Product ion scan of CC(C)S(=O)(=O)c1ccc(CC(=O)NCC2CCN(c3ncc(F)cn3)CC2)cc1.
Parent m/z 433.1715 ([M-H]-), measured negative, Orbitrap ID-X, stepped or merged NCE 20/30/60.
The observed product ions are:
strong (>30%): 197.0634 [C10H13O2S-] 154.0082
medium (5-30%): 433.1723 [C21H26FN4O3S-] 106.0415 [C5H4N3-]
weak (<5%): 342.1469
